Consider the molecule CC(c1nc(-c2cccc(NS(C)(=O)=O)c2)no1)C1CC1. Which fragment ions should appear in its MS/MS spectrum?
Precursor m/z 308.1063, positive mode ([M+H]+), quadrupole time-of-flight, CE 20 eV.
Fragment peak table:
mz 69.0706 abund 36 [C5H9+], mz 94.0653 abund 3 [C6H8N+], mz 132.0570 abund 5 [C7H6N3+], mz 133.0635 abund 8, mz 153.0280 abund 5, mz 154.0318 abund 3 [C7H8NOS+], mz 173.1070 abund 12 [C11H13N2+], mz 199.0737 abund 3, mz 200.1183 abund 20 [C12H14N3+], mz 201.1262 abund 31, mz 212.0494 abund 58 [C8H10N3O2S+], mz 214.0978 abund 16 [C12H12N3O+], mz 228.1133 abund 6 [C13H14N3O+], mz 229.1211 abund 100 [C13H15N3O+], mz 237.0691 abund 10, mz 238.0293 abund 12 [C9H8N3O3S+], mz 238.0658 abund 9 [C10H12N3O2S+], mz 252.0805 abund 4 [C11H14N3O2S+], mz 280.1121 abund 13 [C13H18N3O2S+], mz 308.1066 abund 21 [C14H18N3O3S+]
Collision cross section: 172.4
